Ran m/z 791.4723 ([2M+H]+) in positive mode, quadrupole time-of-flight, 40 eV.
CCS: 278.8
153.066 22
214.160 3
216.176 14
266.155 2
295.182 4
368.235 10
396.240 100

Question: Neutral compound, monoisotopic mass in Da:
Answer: 395.2321
Question: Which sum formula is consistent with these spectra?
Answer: C22H29N5O2
Question: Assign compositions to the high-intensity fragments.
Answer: 396.240 C22H30N5O2+; 216.176 C15H22N+
Question: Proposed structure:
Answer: CN(C)C(=O)Cn1cc(C(=O)N2CCCC3(CCCCc4ccccc43)C2)nn1
